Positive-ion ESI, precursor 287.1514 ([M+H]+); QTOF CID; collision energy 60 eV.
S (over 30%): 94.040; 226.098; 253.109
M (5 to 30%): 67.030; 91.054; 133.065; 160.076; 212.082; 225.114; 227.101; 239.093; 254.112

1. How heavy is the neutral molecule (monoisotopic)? 286.1430
2. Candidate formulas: C8H18N10S (+1.6 ppm), C9H20F2N4O4 (-4.0 ppm), C15H18N4O2 (+4.0 ppm), C11H24ClFN2O3 (-6.4 ppm), C10H18F4N4O (+8.6 ppm); 23 CHNOPSFCl formulas within 10 ppm
3. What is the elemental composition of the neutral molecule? C15H18N4O2
4. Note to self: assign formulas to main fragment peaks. 253.109 C14H13N4O+; 239.093 C13H11N4O+; 226.098 C13H12N3O+; 225.114 C13H13N4+; 160.076 C10H10NO+; 133.065 C9H9O+; 94.040 C4H4N3+
5. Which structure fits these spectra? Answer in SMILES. CC(C)(C)c1ccc(O)c(NC(=O)c2nccnc2N)c1
